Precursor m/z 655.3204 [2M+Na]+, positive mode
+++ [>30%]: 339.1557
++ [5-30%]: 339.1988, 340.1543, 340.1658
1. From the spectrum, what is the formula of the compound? C15H20N6O2
2. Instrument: Bruker timsTOF Pro 2
3. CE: 20/40/60 eV combined
4. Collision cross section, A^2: 249.6
